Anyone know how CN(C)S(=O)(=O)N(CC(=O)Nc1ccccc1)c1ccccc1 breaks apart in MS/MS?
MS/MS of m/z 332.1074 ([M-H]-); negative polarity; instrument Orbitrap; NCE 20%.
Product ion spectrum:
108.0125 / 5;
168.0819 / 81;
199.0549 / 84;
332.1085 / 100
